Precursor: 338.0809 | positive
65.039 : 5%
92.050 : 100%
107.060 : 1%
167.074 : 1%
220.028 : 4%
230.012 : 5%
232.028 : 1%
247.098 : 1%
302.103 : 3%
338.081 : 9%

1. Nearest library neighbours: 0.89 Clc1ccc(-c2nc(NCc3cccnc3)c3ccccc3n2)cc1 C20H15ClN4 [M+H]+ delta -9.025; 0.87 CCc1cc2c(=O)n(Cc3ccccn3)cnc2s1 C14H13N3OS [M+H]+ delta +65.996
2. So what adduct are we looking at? [M+H]+
3. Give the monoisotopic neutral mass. 337.0730
4. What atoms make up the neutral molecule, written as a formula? C17H12ClN5O
5. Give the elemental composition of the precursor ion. C17H13ClN5O+
6. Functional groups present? benzene ring, pyridine, pyrazole, pyrimidine, aryl chloride
7. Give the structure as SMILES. c1(=O)c2cnn(-c3cccc(Cl)c3)c2ncn1Cc1ccccn1
8. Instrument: Bruker timsTOF Pro 2
9. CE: 40 eV
10. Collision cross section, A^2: 183.1
